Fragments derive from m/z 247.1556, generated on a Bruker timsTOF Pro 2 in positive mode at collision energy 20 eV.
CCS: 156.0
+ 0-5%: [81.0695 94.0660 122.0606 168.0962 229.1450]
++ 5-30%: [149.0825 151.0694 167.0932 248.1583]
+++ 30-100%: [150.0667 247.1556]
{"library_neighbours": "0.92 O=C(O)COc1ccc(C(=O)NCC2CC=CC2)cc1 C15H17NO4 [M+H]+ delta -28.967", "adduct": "[M+H-CH3OH]+", "candidate_formulas": "C14H22N4O2 (+0.9 ppm), C11H23FN4O3 (-3.2 ppm), C9H23ClN8 (+4.0 ppm), C12H27N2O3P (-5.0 ppm); 8 CHNOPSFCl formulas within 10 ppm", "formula": "C14H22N4O2", "fragments": "167.0932 C7H11N4O+, 150.0667 C7H8N3O+, 149.0825 C7H9N4+", "smiles": "COC1(C(C)NC(=O)c2ccc(N(C)C)nn2)CCC1"}
